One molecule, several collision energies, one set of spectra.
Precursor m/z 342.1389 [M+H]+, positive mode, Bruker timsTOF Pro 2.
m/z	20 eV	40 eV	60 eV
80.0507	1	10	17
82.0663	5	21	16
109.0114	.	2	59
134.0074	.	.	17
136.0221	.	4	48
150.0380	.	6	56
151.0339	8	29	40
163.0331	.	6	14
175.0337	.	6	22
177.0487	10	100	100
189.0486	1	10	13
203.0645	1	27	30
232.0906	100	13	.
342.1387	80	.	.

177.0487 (C9H9N2S+) becomes the base peak at high energy, while 232.0906 (C12H14N3S+) holds that role at low energy.
FRAGMENTS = 232.0906 C12H14N3S+; 203.0645 C11H11N2S+; 189.0486 C10H9N2S+; 177.0487 C9H9N2S+; 175.0337 C9H7N2S+; 163.0331 C8H7N2S+; 151.0339 C7H7N2S+; 136.0221 C7H6NS+
FORMULA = C17H19N5OS
SMILES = c1(C2CC2)nc(CN2CCN(c3nc4ccccc4s3)CC2)no1
